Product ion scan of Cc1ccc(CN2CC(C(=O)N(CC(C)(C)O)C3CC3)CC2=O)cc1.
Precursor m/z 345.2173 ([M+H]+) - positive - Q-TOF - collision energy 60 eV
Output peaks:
77.0389 <17> C6H5+ / 79.0546 <15> C6H7+ / 103.0550 <14> C8H7+ / 105.0703 <100> C8H9+ / 112.1129 <4> C7H14N+
Collision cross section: 184.8
